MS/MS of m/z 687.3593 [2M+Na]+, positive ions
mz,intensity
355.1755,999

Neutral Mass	332.1848
Formula	C17H24N4O3
Instrument	Bruker timsTOF Pro 2
Collision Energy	20/40/60 eV combined
Ccs	256.0
